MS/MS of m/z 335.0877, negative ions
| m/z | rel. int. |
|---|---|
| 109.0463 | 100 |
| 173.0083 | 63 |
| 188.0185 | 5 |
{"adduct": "[M-H]-", "candidate_formulas": "C16H14F6O (+0.3 ppm), C16H17FN2O3S (+1.7 ppm), C10H13N10O2P (-3.2 ppm), C8H22ClFN6OS2 (-5.7 ppm), C9H14F2N8O2S (+6.3 ppm); 94 CHNOPSFCl formulas within 10 ppm", "formula": "C16H17FN2O3S", "fragments": "188.0185 C7H7FNO2S-, 173.0083 C7H6FO2S-, 109.0463 C7H6F-", "smiles": "CNC(=O)C(NS(=O)(=O)c1cc(F)ccc1C)c1ccccc1", "instrument": "Bruker timsTOF Pro 2", "collision_energy": "40 eV", "ccs": "173.4"}
